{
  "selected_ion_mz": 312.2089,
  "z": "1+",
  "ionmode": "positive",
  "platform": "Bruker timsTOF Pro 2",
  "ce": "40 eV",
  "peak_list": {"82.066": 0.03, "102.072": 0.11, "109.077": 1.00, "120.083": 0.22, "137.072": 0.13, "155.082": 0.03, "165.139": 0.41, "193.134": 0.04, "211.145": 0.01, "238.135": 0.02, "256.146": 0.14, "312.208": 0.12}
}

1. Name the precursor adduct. [M+H]+
2. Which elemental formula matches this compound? C16H26FN3O2
3. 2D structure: Cc1nn(CC(C)C)c(C)c1CC(=O)N1CC(F)CC1CO
